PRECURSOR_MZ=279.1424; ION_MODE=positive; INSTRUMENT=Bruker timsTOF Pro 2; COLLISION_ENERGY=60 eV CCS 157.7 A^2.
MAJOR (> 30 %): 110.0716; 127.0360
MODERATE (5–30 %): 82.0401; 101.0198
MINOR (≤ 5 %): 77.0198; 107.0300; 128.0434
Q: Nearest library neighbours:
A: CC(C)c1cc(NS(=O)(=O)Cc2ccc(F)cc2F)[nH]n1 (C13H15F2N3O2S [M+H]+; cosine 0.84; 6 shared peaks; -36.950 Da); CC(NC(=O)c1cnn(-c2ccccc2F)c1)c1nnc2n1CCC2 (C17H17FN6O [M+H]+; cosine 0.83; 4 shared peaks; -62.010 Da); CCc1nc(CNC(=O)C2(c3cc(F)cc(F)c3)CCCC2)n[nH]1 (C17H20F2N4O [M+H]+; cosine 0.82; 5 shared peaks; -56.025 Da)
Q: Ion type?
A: [M+H]+
Q: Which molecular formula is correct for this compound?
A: C14H16F2N4
Q: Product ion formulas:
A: 127.0360 C7H5F2+, 110.0716 C5H8N3+, 107.0300 C7H4F+, 82.0401 C3H4N3+
Q: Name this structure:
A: [(2,6-difluorophenyl)methyl](1-{5H,6H,7H-pyrrolo[2,1-c][1,2,4]triazol-3-yl}ethyl)amine
Q: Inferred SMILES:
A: n1nc(C(C)NCc2c(F)cccc2F)n2c1CCC2
